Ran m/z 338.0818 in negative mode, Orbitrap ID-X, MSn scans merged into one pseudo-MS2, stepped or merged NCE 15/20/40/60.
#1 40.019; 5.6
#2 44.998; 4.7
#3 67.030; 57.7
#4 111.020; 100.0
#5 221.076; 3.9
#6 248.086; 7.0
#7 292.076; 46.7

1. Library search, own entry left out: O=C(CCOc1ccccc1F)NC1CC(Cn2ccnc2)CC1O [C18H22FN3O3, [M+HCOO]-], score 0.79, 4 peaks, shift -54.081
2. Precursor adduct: [M+HCOO]-
3. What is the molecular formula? C13H15N3O3S
4. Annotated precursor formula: C14H16N3O5S-
5. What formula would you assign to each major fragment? 292.076 C13H14N3O3S-; 248.086 C12H14N3OS-; 111.020 C4H3N2O2-; 67.030 C3H3N2-; 44.998 CHO2-; 40.019 C2H2N-
6. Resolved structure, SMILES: CCc1ccc(C(=O)NCCn2cnc(C(=O)O)c2)s1
7. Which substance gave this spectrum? 1-{2-[(5-ethylthiophen-2-yl)formamido]ethyl}-1H-imidazole-4-carboxylic acid
